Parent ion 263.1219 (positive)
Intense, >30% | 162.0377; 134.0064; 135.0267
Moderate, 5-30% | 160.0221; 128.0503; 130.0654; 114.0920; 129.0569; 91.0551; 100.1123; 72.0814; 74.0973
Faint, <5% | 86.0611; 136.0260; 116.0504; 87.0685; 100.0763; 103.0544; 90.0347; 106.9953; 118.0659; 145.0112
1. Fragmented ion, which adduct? [M+H]+
2. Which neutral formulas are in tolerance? C11H19FN2O2S (-1.9 ppm), C14H18N2OS (+2.4 ppm), C13H20ClFO2 (+4.0 ppm), C12H20FO3P (+4.6 ppm), C6H14F4N6O (-7.2 ppm); 20 CHNOPSFCl formulas within 10 ppm
3. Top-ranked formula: C14H18N2OS
4. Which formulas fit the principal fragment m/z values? 162.0377 C9H8NS+, 160.0221 C9H6NS+, 135.0267 C8H7S+, 134.0064 C7H4NS+, 114.0920 C6H12NO+
5. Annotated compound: 2-[(3-cyanophenyl)sulfanyl]-N-methyl-N-(propan-2-yl)propanamide
6. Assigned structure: c1(C#N)cccc(SC(C)C(=O)N(C)C(C)C)c1
7. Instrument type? Bruker timsTOF Pro 2
8. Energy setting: 40 eV
9. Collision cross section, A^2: 160.1
